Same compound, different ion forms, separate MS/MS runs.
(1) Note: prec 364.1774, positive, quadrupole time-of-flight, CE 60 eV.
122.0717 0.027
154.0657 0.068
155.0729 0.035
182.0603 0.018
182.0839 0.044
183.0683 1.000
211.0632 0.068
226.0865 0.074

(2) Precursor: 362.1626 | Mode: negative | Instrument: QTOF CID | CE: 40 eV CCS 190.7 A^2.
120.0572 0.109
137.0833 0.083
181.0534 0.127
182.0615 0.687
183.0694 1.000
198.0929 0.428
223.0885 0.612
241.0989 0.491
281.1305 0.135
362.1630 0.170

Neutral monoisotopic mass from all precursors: 363.1701 from 364.1774 as [M+H]+, 363.1699 from 362.1626 as [M-H]-.
1. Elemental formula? C20H21N5O2
2. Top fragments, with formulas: from the [M-H]- precursor, 241.0989 C14H13N2O2-, 223.0885 C14H11N2O-, 198.0929 C13H12NO-, 183.0694 C10H7N4-, 182.0615 C12H8NO-
3. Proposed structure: C1(NC(=O)c2ccccc2Nc2cccc(OC)c2)CCc2ncnn2C1
4. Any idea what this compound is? 2-[(3-methoxyphenyl)amino]-N-{5H,6H,7H,8H-[1,2,4]triazolo[1,5-a]pyridin-6-yl}benzamide
